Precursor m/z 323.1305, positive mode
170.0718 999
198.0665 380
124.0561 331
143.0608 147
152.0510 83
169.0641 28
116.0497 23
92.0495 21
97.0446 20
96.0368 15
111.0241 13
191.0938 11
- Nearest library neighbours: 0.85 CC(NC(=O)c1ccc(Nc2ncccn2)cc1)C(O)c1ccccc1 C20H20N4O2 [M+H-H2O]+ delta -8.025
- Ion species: [M+H]+
- Possible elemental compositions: C18H15FN4O (+0.7 ppm), C8H21F3N6S2 (+3.4 ppm), C10H14N10O3 (-5.6 ppm), C13H22O9 (-9.8 ppm); 52 CHNOPSFCl formulas within 10 ppm
- Which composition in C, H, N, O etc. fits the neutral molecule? C18H15FN4O
- Peak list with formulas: 198.0665 C11H8N3O+; 152.0510 C8H7FNO+; 124.0561 C7H7FN+
- Please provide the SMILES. CN(C(=O)c1cccc(Nc2cnccn2)c1)c1ccc(F)cc1
- Instrument: Bruker timsTOF Pro 2
- Which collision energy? 40 eV
- CCS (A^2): 174.4
